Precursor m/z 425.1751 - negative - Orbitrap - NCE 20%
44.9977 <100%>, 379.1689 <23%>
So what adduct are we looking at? [M+HCOO]-
Neutral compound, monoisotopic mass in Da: 380.1770
Top-ranked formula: C19H28N2O4S
Elemental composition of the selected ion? C20H29N2O6S-
Major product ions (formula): 379.1689 C19H27N2O4S-
Which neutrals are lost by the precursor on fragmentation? CH2O2 (formic acid from the adduct) to 379.1689
Candidate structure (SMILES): C1CN(C(=O)NCc2ccc(S(C)(=O)=O)cc2)CCC1C1CCOCC1
